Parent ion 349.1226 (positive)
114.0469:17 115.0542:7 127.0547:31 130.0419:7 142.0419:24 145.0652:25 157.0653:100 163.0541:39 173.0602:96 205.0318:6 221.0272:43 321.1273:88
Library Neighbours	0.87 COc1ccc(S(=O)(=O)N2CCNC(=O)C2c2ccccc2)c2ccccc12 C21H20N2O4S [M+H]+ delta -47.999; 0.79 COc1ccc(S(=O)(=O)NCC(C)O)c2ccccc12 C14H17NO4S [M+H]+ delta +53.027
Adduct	[M+H]+
Neutral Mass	348.1144
Formula	C17H20N2O4S
Fragments	321.1273 C16H21N2O3S+; 221.0272 C11H9O3S+; 157.0653 C11H9O+; 145.0652 C10H9O+; 142.0419 C10H6O+; 127.0547 C10H7+; 115.0542 C9H7+; 114.0469 C9H6+
Neutral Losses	CO (carbon monoxide) to 321.1273
Smiles	CCC1C(=O)NCCN1S(=O)(=O)c1ccc(OC)c2ccccc12
Instrument	Bruker timsTOF Pro 2
Collision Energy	stepped 20/40/60 eV
Ccs	180.1
